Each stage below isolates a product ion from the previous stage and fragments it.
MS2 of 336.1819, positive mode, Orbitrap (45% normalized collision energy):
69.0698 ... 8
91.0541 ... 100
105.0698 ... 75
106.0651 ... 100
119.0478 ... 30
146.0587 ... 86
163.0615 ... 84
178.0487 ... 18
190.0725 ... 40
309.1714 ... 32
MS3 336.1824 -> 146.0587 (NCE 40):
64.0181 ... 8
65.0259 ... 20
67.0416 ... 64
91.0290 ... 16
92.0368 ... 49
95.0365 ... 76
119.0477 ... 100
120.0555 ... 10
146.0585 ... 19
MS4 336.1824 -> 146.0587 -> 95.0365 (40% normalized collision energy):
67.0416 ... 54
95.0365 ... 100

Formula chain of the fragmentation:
C19H22N5O+ -(C12H16NO)-> C7H6N4+
ADDUCT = [M+H]+
FORMULA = C19H21N5O
SMILES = CC(C)(C)C(NC(=O)c1ccnc(-n2cncn2)c1)c1ccccc1
